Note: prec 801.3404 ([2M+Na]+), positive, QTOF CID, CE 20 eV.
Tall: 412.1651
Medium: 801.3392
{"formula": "C20H24FN3O4"}
